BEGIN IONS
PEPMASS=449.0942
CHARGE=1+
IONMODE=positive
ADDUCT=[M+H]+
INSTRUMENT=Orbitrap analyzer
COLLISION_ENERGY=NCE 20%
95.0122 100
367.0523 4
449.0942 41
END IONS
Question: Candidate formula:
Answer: C19H20N4O5S2
Question: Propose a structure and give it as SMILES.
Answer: O=C(c1ccoc1)N1CCN(S(=O)(=O)c2cc(-c3noc(C4CCC4)n3)cs2)CC1
Question: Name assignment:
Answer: 1-{[4-(5-CYCLOBUTYL-1,2,4-OXADIAZOL-3-YL)THIOPHEN-2-YL]SULFONYL}-4-(FURAN-3-CARBONYL)PIPERAZINE
